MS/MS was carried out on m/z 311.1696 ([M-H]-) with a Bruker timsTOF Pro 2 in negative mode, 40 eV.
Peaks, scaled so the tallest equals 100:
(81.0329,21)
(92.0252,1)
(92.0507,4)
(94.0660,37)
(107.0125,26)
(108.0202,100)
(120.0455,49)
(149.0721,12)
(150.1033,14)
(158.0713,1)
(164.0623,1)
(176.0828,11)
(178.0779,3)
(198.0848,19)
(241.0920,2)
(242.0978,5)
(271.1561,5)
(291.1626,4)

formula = C15H22F2N4O
groups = urea; piperidine; pyrazole
smiles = CC(C1CC1)n1cc(NC(=O)N2CCC(F)(F)C(C)C2)cn1
